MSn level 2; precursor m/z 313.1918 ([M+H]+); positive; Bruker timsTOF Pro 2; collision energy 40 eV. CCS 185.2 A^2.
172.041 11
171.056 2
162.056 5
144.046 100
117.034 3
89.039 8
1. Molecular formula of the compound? C19H24N2O2
2. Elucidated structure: O=C(NCCCC1CCCCC1)c1cc2ccccc2c(=O)[nH]1
